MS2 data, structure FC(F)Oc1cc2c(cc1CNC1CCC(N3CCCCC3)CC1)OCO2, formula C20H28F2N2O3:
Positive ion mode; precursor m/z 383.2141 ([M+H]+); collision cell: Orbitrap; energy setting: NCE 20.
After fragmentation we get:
166.1589: 10, 181.1699: 4, 201.0358: 100, 298.1250: 56, 383.2134: 69
